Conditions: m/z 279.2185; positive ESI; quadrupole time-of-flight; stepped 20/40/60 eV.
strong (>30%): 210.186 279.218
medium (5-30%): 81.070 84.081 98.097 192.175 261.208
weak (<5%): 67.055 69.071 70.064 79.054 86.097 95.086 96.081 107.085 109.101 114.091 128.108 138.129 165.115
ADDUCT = [M+H]+
FORMULA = C15H26N4O
SMILES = n1cncn1C1CCN(CC(O)CC2CCCC2)CC1
NAME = 1-cyclopentyl-3-[4-(1H-1,2,4-triazol-1-yl)piperidin-1-yl]propan-2-ol
